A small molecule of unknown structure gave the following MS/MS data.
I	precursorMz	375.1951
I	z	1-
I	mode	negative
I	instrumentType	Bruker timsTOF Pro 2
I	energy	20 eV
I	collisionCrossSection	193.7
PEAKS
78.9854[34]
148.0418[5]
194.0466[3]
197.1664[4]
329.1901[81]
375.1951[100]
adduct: [M+HCOO]-
formula: C16H30N2O3S
groups: urea, pyrrolidine
smiles: CCC1(CC)CCC(NC(=O)N2CCC(S(C)(=O)=O)C2)CC1
